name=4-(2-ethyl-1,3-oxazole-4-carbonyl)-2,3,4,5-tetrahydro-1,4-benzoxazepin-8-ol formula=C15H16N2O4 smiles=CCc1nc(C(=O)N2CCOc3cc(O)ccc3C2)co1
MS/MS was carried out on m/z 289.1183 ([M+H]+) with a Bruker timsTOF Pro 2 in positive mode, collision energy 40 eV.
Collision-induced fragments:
strong (>30%): 123.0558 [C6H7N2O+] 124.0399 [C6H6NO2+] 167.0819 [C8H11N2O2+]
medium (5-30%): 96.0456 [C5H6NO+]
weak (<5%): 68.0511 [C4H6N+] 72.0446 [C3H6NO+] 95.0602 [C5H7N2+] 139.0867 [C7H11N2O+] 142.0504
